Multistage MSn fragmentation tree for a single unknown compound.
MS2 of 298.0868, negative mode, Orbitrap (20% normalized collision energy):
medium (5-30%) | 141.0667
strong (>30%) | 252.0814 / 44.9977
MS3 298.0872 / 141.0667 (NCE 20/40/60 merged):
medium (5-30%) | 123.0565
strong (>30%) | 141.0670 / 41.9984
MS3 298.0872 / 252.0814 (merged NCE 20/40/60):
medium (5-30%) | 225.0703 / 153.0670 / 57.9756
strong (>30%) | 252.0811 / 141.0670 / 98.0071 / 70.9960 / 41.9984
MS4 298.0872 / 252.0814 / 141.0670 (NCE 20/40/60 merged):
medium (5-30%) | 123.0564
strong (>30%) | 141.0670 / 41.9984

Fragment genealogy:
C12H16N3O4S-, minus C6H7NO2S gives C6H9N2O2-
C12H16N3O4S-, minus CH2O2 gives C11H14N3O2S-, minus C5H5NS gives C6H9N2O2-
ADDUCT: [M+HCOO]-
FORMULA: C11H15N3O2S
SMILES: Cc1ncsc1CNC(=O)C1CCNC(=O)C1
